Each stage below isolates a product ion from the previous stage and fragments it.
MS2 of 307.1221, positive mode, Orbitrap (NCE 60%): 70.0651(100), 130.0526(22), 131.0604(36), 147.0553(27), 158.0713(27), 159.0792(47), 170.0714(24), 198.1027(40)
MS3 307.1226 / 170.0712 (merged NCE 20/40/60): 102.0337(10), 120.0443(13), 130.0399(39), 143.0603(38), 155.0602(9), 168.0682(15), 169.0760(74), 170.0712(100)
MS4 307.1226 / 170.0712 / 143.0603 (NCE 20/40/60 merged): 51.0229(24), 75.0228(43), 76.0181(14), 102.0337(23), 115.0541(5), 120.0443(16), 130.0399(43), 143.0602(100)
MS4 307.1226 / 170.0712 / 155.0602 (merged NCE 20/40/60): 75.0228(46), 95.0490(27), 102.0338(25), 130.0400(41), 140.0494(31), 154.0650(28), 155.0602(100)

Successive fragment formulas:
C14H19N4O2S+, minus C4H11NO2S gives C10H8N3+, minus CHN gives C9H7N2+
C14H19N4O2S+, minus C4H11NO2S gives C10H8N3+, minus HN gives C10H7N2+
{"adduct": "[M+H]+", "formula": "C14H18N4O2S", "smiles": "CN(C1CCN(c2cnc3ccccc3n2)C1)S(C)(=O)=O"}
